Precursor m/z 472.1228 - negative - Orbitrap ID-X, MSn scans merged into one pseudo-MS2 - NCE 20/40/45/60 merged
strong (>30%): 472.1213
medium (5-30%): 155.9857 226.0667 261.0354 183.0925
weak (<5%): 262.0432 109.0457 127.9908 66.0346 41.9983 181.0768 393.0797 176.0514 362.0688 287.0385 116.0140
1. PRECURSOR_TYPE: [M-H]-
2. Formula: C27H21ClFN3O2
3. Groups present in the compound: amide; benzene ring; aryl fluoride; aryl chloride
4. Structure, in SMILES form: Cc1ccc(F)cc1C(=O)Nc1ccc(C(=O)N2Cc3cccn3Cc3ccccc32)c(Cl)c1
5. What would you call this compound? Lixivaptan
